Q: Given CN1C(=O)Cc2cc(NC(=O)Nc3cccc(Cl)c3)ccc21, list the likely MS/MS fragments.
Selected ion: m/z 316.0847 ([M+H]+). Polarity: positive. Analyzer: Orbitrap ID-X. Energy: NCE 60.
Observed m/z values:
189.0659 6 C10H9N2O2+
163.0866 11 C9H11N2O+
162.0787 2
161.0709 30 C9H9N2O+
135.0915 16 C8H11N2+
133.0758 6 C8H9N2+
128.0259 37 C6H7ClN+
107.0727 13 C7H9N+
106.0649 6 C7H8N+
93.0570 100 C6H7N+
